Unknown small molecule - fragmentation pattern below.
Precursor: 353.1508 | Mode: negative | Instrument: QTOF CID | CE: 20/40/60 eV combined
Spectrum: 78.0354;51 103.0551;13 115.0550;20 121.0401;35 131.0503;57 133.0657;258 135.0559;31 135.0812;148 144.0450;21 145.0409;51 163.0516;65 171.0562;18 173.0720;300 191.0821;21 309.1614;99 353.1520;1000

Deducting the [M-H]- adduct from the precursor gives 353.1508 + 1.0073 = 354.1581 Da.
Against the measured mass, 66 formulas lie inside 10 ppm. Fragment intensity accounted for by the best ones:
C20H22N2O4 +0.3 ppm, 100%
C13H22N8O2S -1.6 ppm, 100%
C15H23ClN6O2 +2.8 ppm, 100%
C17H23FN2O5 -2.9 ppm, 100%
C14H23N6O3P +3.3 ppm, 100%
Candidate C20H22N2O4 preferred (+0.3 ppm, RDBE 11); candidates such as C13H22N8O2S achieve the same coverage only with more heteroatom kinds.
Interpretation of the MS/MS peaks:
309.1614 C19H21N2O2-, loss of carbon dioxide (CO2)
173.0720 C10H9N2O-, loss of C10H12O3
163.0516 C8H7N2O2-, loss of C12H14O2
145.0409 C8H5N2O-, loss of C12H16O3
135.0812 C9H11O-, loss of C11H10N2O3
135.0559 C7H7N2O-, loss of C13H14O3
133.0657 C9H9O-, loss of C11H12N2O3
121.0401 C6H5N2O-, loss of C14H16O3
78.0354 C5H4N-, loss of C15H17NO4
Bond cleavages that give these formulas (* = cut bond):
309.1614 *c1ccc(C(=O)N2CCC(OCCCc3ccccc3)C2)cn1
173.0720 *c1ccc(C(=O)N2CCC(*)C2)cn1
135.0812 *OCCCc1ccccc1
133.0657 *OCCCc1ccccc1
Final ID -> O=C(O)c1ccc(C(=O)N2CCC(OCCCc3ccccc3)C2)cn1 | C20H22N2O4
